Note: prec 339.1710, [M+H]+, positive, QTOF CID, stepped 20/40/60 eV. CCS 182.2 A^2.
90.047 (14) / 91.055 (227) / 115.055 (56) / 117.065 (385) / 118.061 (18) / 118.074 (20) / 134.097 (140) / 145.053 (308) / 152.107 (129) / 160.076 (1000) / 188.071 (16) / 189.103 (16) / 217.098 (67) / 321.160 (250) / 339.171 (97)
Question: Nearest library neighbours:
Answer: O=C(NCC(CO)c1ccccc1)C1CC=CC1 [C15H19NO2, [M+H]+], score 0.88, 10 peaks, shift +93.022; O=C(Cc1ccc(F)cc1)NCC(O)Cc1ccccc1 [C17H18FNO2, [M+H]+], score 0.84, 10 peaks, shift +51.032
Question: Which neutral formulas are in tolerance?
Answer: C11H24FN6O3P (+1.7 ppm), C20H22N2O3 (+2.0 ppm), C18H27O4P (-2.9 ppm), C10H20F6N6 (-4.9 ppm), C11H27N6O2PS (-4.9 ppm); 46 CHNOPSFCl formulas within 10 ppm
Question: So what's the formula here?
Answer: C20H22N2O3
Question: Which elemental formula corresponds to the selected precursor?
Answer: C20H23N2O3+
Question: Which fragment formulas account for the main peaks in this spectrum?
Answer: 321.160 C20H21N2O2+; 160.076 C10H10NO+; 145.053 C9H7NO+; 134.097 C9H12N+; 91.055 C7H7+
Question: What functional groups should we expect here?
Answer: amide, alcohol, methoxy, benzene ring, indole
Question: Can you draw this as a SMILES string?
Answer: COc1ccc2[nH]cc(CC(=O)NCC(O)Cc3ccccc3)c2c1
